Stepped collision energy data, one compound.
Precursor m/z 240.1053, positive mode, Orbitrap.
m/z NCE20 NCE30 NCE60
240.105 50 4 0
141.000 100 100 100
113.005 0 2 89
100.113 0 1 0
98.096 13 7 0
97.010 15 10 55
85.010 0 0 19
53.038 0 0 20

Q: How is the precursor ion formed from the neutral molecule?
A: [M+H]+
Q: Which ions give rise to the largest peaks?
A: 141.000 C6H5O2S+, 113.005 C5H5OS+, 98.096 C6H12N+, 97.010 C5H5S+, 85.010 C4H5S+, 53.038 C4H5+
Q: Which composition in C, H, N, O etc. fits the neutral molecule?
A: C12H17NO2S
Q: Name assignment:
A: 5-[(2-methylpiperidin-1-yl)methyl]thiophene-2-carboxylic acid
Q: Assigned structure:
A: CC1CCCCN1Cc1ccc(C(=O)O)s1
